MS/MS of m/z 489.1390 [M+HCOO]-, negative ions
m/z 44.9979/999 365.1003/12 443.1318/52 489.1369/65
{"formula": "C24H25FO5S", "class": "Organic oxygen compounds > Organooxygen compounds > Carbohydrates and carbohydrate conjugates", "smiles": "Cc1ccc(C2OC(CO)C(O)C(O)C2O)cc1Cc1ccc(-c2ccc(F)cc2)s1", "name": "Canagliflozin", "instrument": "Orbitrap ID-X", "collision_energy": "15% (normalized)"}
